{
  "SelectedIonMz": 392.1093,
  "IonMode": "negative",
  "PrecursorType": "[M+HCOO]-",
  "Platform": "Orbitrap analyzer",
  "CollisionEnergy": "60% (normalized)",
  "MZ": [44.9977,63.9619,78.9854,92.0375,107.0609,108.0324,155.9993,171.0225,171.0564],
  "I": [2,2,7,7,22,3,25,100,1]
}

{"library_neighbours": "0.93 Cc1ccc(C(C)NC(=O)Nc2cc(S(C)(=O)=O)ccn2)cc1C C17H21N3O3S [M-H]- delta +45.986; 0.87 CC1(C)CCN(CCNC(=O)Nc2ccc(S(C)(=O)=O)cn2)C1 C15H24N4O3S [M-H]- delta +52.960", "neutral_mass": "347.1115", "formula": "C14H19F2N3O3S", "fragments": "107.0609 C6H7N2-, 92.0375 C5H4N2-, 78.9854 CH3O2S-", "smiles": "C(CNC(=O)Nc1cc(S(C)(=O)=O)ccn1)C1CCC(F)(F)C1"}
